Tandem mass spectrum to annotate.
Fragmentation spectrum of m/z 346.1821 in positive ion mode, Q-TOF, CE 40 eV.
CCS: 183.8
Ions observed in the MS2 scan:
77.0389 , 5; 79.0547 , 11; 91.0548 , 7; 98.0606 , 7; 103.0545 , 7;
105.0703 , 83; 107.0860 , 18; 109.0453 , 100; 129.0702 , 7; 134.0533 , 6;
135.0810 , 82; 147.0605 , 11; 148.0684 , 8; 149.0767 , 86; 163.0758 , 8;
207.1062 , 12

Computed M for [M+H]+: 346.1821 - 1.0073 = 345.1748
10 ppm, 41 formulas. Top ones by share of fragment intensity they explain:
C13H24FN7OS +0.3 ppm, 100%
C20H24FNO3 +2.3 ppm, 100%
C14H25FN5O2P +5.3 ppm, 100%
C13H21F2N7O2 +6.8 ppm, 100%
C15H22F3N5O -8.2 ppm, 100%
Although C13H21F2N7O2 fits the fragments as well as C20H24FNO3 does, the formula is C20H24FNO3 (+2.3 ppm, RDBE 9).
Key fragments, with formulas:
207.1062 C12H14FNO+, loss of C8H11O2
163.0758 C10H11O2+, loss of C10H14FNO
149.0767 C10H10F+, loss of C10H15NO3
148.0684 C10H9F+, loss of C10H16NO3
147.0605 C10H8F+, loss of C10H17NO3
109.0453 C7H6F+, loss of C13H19NO3; fluorobenzyl
107.0860 C8H11+, loss of C12H14FNO3
105.0703 C8H9+, loss of C12H16FNO3
79.0547 C6H7+, loss of C14H18FNO3
Portions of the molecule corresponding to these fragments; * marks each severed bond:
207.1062 *CC(=O)NCC(C*)Cc1ccc(F)cc1
163.0758 *C(=O)COc1cc(C)cc(C)c1
149.0767 *CC(C*)Cc1ccc(F)cc1
148.0684 *CC(C*)Cc1ccc(F)cc1
Compound: O(CC(=O)NCC(CO)Cc1ccc(F)cc1)c1cc(C)cc(C)c1; Formula: C20H24FNO3
